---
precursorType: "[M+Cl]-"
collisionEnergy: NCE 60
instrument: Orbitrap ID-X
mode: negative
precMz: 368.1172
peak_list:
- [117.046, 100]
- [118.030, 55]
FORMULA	C20H19N3O2
RDBE	13
SMILES	N(=Cc1ccccc1OCC)NC(=O)c1cc2ccccc2nc1C
